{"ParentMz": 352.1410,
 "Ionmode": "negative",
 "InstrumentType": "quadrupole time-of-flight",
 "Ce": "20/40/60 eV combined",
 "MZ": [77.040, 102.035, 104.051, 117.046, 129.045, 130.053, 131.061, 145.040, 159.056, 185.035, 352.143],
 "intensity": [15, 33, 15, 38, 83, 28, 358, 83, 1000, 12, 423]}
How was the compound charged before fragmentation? [M-H]-
What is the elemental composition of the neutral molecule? C18H19N5O3
What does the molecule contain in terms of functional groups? amide, benzene ring, pyrazole
What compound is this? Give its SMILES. Cn1nccc1C1OCCC1NC(=O)Cn1c(=O)cnc2ccccc21
